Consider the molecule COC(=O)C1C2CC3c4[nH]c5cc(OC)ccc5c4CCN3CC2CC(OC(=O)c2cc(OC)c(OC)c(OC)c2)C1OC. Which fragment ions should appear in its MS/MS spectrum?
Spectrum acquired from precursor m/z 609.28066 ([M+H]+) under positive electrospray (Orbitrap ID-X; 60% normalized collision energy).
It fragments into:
139.07530:84
143.07300:70
152.04665:111
159.06781:163
160.07565:81
167.07047:85
174.09142:999
195.06520:920
